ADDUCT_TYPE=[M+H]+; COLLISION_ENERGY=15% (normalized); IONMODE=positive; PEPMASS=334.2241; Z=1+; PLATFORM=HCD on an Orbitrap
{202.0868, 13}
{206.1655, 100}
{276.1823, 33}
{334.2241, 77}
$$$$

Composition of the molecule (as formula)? C17H27N5O2. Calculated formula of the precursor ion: C17H28N5O2+. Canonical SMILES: COC(C)c1noc(CN2CCCN(C3CCC(C#N)C3)CC2)n1.
